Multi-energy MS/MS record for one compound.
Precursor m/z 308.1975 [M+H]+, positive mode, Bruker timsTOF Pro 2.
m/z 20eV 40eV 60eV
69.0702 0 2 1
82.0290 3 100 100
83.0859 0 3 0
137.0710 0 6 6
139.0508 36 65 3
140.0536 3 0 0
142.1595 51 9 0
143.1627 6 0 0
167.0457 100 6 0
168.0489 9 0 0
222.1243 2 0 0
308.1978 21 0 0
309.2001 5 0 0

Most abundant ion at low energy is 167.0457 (C7H7N2O3+); at high energy it is 82.0290 (C4H4NO+).
Question: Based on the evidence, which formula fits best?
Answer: C16H25N3O3
Question: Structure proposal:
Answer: CCCC1C(C)CCCN1C(=O)Cn1ccc(=O)n(C)c1=O
